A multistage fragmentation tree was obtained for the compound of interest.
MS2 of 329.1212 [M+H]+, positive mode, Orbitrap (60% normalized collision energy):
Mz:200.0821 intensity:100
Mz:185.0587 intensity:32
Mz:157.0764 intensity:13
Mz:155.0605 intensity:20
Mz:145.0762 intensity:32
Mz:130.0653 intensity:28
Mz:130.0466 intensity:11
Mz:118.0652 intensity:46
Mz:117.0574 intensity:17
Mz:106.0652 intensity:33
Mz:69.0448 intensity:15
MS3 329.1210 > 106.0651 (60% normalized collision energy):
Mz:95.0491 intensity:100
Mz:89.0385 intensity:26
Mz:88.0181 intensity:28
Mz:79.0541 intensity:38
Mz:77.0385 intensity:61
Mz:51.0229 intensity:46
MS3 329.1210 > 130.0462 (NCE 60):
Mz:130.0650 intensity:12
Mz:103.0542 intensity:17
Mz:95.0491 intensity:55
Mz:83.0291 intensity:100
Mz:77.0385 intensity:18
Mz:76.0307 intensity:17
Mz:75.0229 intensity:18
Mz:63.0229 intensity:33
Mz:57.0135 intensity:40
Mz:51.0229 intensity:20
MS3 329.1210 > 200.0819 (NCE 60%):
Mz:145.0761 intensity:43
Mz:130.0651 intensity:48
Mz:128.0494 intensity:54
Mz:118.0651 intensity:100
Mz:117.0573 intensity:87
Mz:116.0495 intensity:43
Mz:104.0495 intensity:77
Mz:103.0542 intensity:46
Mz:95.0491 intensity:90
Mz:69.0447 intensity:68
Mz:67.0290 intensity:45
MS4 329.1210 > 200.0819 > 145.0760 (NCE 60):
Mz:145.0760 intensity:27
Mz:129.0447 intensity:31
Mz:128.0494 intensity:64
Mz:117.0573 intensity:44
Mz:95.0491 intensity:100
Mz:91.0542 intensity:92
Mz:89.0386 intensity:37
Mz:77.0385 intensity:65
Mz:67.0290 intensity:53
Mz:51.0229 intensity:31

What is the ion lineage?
C17H15F2N4O+ -(C11H9N3O)-> C6H6F2N+
C17H15F2N4O+ -(C6H5F2N)-> C11H10N3O+ -(C2HNO)-> C9H9N2+
Top-ranked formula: C17H14F2N4O. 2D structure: c1cc(NC(=O)Nc2cnn(C)c2-c2ccccc2)c(F)cc1F.
